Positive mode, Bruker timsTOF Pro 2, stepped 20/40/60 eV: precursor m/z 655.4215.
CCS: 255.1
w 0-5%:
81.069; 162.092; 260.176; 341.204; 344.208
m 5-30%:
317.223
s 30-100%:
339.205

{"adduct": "[2M+Na]+", "formula": "C19H28N2O2", "fragments": "339.205 C19H28N2NaO2+, 162.092 C10H12NO+", "groups": "alcohol, urea, benzene ring", "smiles": "CC(CCO)C1(CNC(=O)NC2Cc3ccccc3C2)CCC1", "name": "1-(2,3-dihydro-1H-inden-2-yl)-3-{[1-(4-hydroxybutan-2-yl)cyclobutyl]methyl}urea"}
